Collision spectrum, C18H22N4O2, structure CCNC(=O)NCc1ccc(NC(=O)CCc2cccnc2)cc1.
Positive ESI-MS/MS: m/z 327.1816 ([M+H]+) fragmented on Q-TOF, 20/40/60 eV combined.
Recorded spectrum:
77.0387 4 C6H5+
79.0541 2 C6H7+
106.0655 100 C7H8N+
134.0607 3 C8H8NO+
227.1185 4 C14H15N2O+
239.1185 47 C15H15N2O+
282.1239 6 C16H16N3O2+
327.1819 6 C18H23N4O2+
CCS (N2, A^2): 173.5
